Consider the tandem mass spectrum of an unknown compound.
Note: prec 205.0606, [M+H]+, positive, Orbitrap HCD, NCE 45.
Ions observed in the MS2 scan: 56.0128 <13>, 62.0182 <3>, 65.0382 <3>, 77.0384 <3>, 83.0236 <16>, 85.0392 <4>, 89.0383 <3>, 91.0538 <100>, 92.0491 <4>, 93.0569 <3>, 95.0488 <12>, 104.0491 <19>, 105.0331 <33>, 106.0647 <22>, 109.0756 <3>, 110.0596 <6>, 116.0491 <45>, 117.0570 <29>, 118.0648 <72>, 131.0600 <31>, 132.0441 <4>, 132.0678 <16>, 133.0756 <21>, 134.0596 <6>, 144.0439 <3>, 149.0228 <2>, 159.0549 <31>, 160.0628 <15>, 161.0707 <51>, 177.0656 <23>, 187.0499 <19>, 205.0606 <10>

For [M+H]+ the neutral molecule weighs 205.0606 - 1.0073 = 204.0533.
Only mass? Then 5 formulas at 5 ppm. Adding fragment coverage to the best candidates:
C8H10F2N2S +0.2 ppm, 49%
C10H8N2O3 -0.8 ppm, 99%
C7H12ClF3O +2.2 ppm, 0%
C6H12F3O2P +3.1 ppm, 0%
C5H9ClN6O +3.4 ppm, 6%
m/z 161.0707 fits C10H8N2O3 (as C9H9N2O+) and rules out C8H10F2N2S.
Preferred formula C10H8N2O3 -- -0.8 ppm, RDBE 8, strongest fragment support.
MS2 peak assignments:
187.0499 C10H7N2O2+, loss of water (H2O)
177.0656 C9H9N2O2+, loss of carbon monoxide (CO)
161.0707 C9H9N2O+, loss of carbon dioxide (CO2)
159.0549 C9H7N2O+, loss of formic acid (or H2O + CO) (CH2O2)
133.0756 C8H9N2+, loss of C2O3
132.0678 C8H8N2+, loss of C2HO3
131.0600 C8H7N2+, loss of C2H2O3
105.0331 C7H5O+, loss of C3H4N2O2; benzoyl
83.0236 C3H3N2O+, loss of C7H6O2
Q: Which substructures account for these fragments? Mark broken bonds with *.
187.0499 *C(=O)c1ccc(-n2cc[nH]c2=O)cc1
161.0707 *c1ccc(-n2cc[nH]c2=O)cc1
159.0549 *c1ccc(-n2cc[nH]c2=O)cc1
105.0331 *C(=O)c1ccc(*)cc1
Identity: 4-(2-oxo-2,3-dihydro-1H-imidazol-1-yl)benzoic acid, C10H8N2O3, structure O=C(O)c1ccc(-n2cc[nH]c2=O)cc1.
